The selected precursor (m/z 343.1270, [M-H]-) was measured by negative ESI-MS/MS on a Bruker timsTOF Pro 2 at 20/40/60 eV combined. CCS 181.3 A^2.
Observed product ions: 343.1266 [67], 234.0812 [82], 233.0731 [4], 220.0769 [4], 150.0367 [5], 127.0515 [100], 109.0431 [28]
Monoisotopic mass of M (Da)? 344.1336. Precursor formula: C19H17F2N2O2-. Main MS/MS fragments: 234.0812 C12H11FN2O2-, 233.0731 C12H10FN2O2-, 220.0769 C15H10NO-, 127.0515 C5H7N2O2-. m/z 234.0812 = C12H11FN2O2-. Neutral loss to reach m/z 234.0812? C7H6F. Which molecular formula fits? C19H18F2N2O2. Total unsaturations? 11. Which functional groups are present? amide, lactam, benzene ring, aryl fluoride. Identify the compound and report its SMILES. O=C1CCC(C(=O)NC(Cc2cccc(F)c2)c2cccc(F)c2)N1.
